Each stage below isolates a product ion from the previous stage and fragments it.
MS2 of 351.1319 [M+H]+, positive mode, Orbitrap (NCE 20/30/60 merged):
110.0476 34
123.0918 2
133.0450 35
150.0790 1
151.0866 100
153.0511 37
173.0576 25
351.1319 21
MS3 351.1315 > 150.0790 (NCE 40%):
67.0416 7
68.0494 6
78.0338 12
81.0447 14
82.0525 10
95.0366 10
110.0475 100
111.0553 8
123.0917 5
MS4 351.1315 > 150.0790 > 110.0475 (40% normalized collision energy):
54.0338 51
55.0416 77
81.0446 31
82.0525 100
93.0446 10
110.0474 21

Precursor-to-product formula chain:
C18H18F3N2O2+ -(C10H8F3O)-> C8H10N2O+ -(C3H4)-> C5H6N2O+
Which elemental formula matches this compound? C18H17F3N2O2. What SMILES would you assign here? CC1CN(C(=O)C(C)c2ccccc2C(F)(F)F)c2cccnc2O1.
